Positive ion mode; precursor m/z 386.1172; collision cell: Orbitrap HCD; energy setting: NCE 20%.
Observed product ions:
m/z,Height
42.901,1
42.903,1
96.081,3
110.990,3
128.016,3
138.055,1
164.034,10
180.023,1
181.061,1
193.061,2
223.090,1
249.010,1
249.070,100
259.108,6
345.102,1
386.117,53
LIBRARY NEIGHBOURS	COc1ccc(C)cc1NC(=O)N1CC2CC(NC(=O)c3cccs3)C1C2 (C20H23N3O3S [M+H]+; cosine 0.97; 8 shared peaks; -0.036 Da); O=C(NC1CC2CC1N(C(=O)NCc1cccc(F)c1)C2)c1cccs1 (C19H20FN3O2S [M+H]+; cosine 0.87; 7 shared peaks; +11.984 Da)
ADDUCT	[M+H]+
FORMULA	C19H19N3O4S
PRECURSOR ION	C19H20N3O4S+
FRAGMENTS	259.108 C14H15N2O3+; 249.070 C12H13N2O2S+; 164.034 C8H6NO3+; 128.016 C5H6NOS+; 110.990 C5H3OS+
SMILES	O=C(NC1CC2CC1N(C(=O)Nc1ccc3c(c1)OCO3)C2)c1cccs1
